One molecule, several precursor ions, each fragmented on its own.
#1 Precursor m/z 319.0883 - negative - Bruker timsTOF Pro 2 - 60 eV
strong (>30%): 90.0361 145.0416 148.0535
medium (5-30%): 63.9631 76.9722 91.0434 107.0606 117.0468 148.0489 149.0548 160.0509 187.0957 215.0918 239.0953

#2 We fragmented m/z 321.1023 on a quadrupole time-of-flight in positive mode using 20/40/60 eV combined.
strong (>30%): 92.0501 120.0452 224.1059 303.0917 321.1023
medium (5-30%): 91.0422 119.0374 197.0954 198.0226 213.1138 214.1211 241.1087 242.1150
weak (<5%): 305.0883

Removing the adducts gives 320.0956 from 319.0883 as [M-H]-, 320.0950 from 321.1023 as [M+H]+.
formula: C14H16N4O3S
fragments: from the [M+H]+ precursor, 303.0917 C14H15N4O2S+, 213.1138 C12H13N4+, 120.0452 C7H6NO+, 92.0501 C6H6N+, 91.0422 C6H5N+
name: 3-methanesulfonamido-N-{4H,5H,6H-pyrrolo[1,2-b]pyrazol-2-yl}benzamide
smiles: CS(=O)(=O)Nc1cccc(C(=O)Nc2cc3n(n2)CCC3)c1
